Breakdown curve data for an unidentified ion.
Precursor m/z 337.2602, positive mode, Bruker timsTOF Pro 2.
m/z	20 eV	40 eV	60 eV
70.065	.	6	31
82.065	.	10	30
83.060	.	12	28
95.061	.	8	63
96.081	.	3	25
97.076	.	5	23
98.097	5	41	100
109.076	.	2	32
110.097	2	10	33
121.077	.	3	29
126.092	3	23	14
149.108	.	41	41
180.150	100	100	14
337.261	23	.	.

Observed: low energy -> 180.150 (C10H18N3+) base peak; high energy -> 98.097 (C6H12N+) base peak.
1. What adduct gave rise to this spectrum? [M+H]+
2. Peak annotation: 180.150 C10H18N3+; 149.108 C9H13N2+; 126.092 C7H12NO+; 121.077 C7H9N2+; 110.097 C7H12N+; 109.076 C6H9N2+; 98.097 C6H12N+; 97.076 C5H9N2+
3. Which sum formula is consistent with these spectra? C18H32N4O2
4. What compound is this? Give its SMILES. COC1(CNCC2CCCN(C)C2c2cncn2C)CCOCC1
